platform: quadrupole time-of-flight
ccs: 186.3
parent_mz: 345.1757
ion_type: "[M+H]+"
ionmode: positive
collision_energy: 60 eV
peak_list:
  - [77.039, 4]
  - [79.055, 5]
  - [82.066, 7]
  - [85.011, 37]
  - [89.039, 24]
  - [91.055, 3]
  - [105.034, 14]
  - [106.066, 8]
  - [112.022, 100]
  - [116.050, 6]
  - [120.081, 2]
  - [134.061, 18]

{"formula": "C18H24N4OS", "smiles": "Cc1ncsc1CN(CC1CCNC1)C(=O)c1ccc(CN)cc1"}
